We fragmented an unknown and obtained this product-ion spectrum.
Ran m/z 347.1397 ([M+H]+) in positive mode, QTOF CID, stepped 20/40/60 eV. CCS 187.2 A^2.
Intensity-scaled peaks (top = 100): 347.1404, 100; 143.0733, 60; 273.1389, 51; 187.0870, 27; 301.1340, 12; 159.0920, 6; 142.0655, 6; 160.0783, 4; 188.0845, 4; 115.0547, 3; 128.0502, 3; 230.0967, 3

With [M+H]+ as the ion type, we get M = 347.1397 - 1.0073 = 346.1324.
With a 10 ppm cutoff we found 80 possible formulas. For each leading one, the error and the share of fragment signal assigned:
C12H20FN6O3P +1.6 ppm, 98%
C21H18N2O3 +2.0 ppm, 98%
C11H16F2N8O3 +3.1 ppm, 98%
C15H19N6O2P +4.9 ppm, 98%
Rather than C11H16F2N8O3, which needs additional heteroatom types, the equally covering C21H18N2O3 is selected (+2.0 ppm, RDBE 14).
With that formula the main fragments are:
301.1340 C20H17N2O+, loss of formic acid (or H2O + CO) (CH2O2)
273.1389 C19H17N2+, loss of C2H2O3
187.0870 C11H11N2O+, loss of C10H8O2
159.0920 C10H11N2+, loss of C11H8O3
143.0733 C10H9N+, loss of C11H10NO3
142.0655 C10H8N+, loss of C11H11NO3
115.0547 C9H7+, loss of C12H12N2O3
Structural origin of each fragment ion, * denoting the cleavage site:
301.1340 *C1(NC(=O)c2cc(C)nc3ccccc23)Cc2ccccc2C1
187.0870 *NC(=O)c1cc(C)nc2ccccc12
143.0733 *c1cc(C)nc2ccccc12
142.0655 *c1cc(C)nc2ccccc12
We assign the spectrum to 2-(2-methylquinoline-4-amido)-2,3-dihydro-1H-indene-2-carboxylic acid, formula C21H18N2O3, SMILES Cc1cc(C(=O)NC2(C(=O)O)Cc3ccccc3C2)c2ccccc2n1.
